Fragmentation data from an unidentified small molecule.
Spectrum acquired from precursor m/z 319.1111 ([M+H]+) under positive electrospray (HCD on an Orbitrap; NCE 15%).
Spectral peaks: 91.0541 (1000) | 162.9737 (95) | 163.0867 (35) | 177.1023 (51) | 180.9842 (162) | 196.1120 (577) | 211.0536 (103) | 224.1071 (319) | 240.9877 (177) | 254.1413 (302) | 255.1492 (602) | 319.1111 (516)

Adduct [M+H]+ -> M = 319.1111 - 1.0073 = 318.1038 Da
Got 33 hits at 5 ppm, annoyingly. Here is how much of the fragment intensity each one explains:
C16H18N2O3S 0.0 ppm, 87%
C14H12F2N6O -0.8 ppm, 61%
C16H16ClFN4 -2.9 ppm, 60%
C10H19N6O2PS +3.3 ppm, 52%
C11H13F3N6O2 -4.4 ppm, 61%
Chosen: C16H18N2O3S. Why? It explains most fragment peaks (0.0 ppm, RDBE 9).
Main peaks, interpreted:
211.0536 C9H11N2O2S+, loss of C7H8O
163.0867 C9H11N2O+, loss of C7H8O2S
91.0541 C7H7+, loss of C9H12N2O3S; benzyl/tropylium
For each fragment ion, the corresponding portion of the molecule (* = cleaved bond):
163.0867 *Nc1ccc(CC(=O)NC)cc1
91.0541 *Cc1ccccc1
Candidate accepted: CNC(=O)Cc1ccc(NS(=O)(=O)Cc2ccccc2)cc1, C16H18N2O3S.
